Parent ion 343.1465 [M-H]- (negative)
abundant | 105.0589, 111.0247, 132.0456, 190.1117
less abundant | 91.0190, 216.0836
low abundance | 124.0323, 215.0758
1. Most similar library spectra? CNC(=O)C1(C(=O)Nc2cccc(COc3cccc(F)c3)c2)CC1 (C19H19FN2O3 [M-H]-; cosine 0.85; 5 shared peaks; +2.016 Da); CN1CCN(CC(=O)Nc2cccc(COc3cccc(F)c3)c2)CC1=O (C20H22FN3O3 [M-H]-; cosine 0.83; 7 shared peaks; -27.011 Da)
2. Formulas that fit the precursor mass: C19H21FN2O3 (+0.5 ppm), C12H26F2N4OS2 (+6.3 ppm), C10H26FN6O2PS (-6.3 ppm), C27H20 (-7.9 ppm); 61 CHNOPSFCl formulas within 10 ppm
3. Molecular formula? C19H21FN2O3
4. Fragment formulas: 132.0456 C8H6NO-, 111.0247 C6H4FO-, 105.0589 C7H7N-
5. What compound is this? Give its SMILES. CC(=O)NC(C)(C)C(=O)Nc1cccc(COc2cccc(F)c2)c1
6. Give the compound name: 2-acetamido-N-{3-[(3-fluorophenoxy)methyl]phenyl}-2-methylpropanamide
7. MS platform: Bruker timsTOF Pro 2
8. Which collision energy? 60 eV
9. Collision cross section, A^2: 192.0
